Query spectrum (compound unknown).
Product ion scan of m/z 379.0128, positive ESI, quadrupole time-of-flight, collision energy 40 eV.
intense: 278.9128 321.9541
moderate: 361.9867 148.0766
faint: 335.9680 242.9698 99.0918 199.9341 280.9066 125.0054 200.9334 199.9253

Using [M+H]+, the arithmetic 379.0128 - 1.0073 gives 378.0055 Da for M.
The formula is C13H16BrFN2O3S (+1.6 ppm, RDBE 6).
Diagnostic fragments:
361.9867 C13H14BrFNO3S+, loss of ammonia (H3N)
335.9680 C11H12BrFNO3S+, loss of C2H5N
321.9541 C10H10BrFNO3S+, loss of C3H7N
278.9128 C8H5BrFO3S+, loss of C5H12N2
Candidate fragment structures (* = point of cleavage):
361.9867 *CCN(CC(*)C)C(=O)c1cc(Br)cc(S(C)(=O)=O)c1F
278.9128 *C(=O)c1cc(Br)cc(S(C)(=O)=O)c1F
Answer: 1-(5-bromo-2-fluoro-3-methanesulfonylbenzoyl)-3-methylpiperazine; C13H16BrFN2O3S; CC1CN(C(=O)c2cc(Br)cc(S(C)(=O)=O)c2F)CCN1
